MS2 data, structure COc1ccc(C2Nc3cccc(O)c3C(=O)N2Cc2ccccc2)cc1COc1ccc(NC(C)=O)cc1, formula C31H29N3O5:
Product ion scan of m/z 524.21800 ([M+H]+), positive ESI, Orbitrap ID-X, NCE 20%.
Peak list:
HIGH [over 30%]: 389.18652 [C24H25N2O3+]; 524.21838 [C31H30N3O5+]
MID [5 to 30%]: 225.07906 [C14H11NO2+]; 266.08099 [C16H12NO3+]; 299.13910 [C17H19N2O3+]; 373.15500 [C23H21N2O3+]; 417.14539 [C24H21N2O5+]
LOW [up to 5%]: 356.12930 [C23H18NO3+]
